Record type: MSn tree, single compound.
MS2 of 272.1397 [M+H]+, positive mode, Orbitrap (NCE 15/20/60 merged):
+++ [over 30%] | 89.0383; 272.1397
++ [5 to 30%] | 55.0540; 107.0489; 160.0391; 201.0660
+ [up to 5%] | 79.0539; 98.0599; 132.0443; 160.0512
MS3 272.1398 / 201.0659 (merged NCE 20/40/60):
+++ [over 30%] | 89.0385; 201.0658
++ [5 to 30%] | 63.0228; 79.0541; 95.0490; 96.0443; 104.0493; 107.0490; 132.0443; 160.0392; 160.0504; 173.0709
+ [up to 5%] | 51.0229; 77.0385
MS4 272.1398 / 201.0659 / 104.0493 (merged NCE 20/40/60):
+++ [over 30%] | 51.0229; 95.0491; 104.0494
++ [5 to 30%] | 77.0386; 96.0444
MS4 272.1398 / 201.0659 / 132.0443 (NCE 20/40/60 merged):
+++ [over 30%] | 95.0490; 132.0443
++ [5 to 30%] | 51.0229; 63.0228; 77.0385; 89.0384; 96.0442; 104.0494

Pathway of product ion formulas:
C15H18N3O2+, minus C4H9N gives C11H9N2O2+, minus C4H3NO2 gives C7H6N+
C15H18N3O2+, minus C4H9N gives C11H9N2O2+, minus C3H3NO gives C8H6NO+
Q: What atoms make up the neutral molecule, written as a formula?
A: C15H17N3O2
Q: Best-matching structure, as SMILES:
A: C1CCN(C(=O)c2ccc(Cc3nnc(C)o3)cc2)C1
